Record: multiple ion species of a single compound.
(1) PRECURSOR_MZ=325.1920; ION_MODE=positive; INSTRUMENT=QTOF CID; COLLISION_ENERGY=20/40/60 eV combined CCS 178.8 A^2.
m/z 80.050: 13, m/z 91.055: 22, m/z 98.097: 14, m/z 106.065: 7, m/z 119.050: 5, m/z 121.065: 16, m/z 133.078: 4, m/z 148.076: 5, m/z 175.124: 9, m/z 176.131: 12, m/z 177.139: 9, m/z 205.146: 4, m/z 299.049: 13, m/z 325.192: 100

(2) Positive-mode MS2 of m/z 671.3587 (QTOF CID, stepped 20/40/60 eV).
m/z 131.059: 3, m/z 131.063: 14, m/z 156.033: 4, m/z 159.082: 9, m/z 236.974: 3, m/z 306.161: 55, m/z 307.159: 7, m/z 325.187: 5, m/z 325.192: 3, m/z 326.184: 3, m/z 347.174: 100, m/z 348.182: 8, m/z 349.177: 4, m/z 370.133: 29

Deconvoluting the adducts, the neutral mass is 324.1847 from 325.1920 as [M+H]+; 324.1847 from 671.3587 as [2M+Na]+.
1. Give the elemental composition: C20H24N2O2
2. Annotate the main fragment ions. from the [2M+Na]+ precursor, 347.174 C20H24N2NaO2+; 159.082 C11H11O+; 131.059 C6H8N2Na+
3. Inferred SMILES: COc1ccccc1CC(=O)N1CCCCCC1c1ccncc1
